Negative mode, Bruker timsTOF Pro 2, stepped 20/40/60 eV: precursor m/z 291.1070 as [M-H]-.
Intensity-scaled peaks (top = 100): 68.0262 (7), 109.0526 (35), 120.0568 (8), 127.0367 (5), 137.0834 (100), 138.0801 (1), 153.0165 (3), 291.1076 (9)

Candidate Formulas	C9H12N10O2 (-0.7 ppm), C14H14F2N4O (+2.4 ppm), C13H18F2O5 (+7.0 ppm); 31 CHNOPSFCl formulas within 10 ppm
Formula	C14H14F2N4O
Fragments	137.0834 C6H9N4-, 127.0367 C7H5F2-, 120.0568 C6H6N3-, 68.0262 C2H2N3-
Smiles	n1nc[nH]c1C1(NC(=O)Cc2cccc(F)c2F)CCC1
Name	2-(2,3-difluorophenyl)-N-[1-(4H-1,2,4-triazol-3-yl)cyclobutyl]acetamide
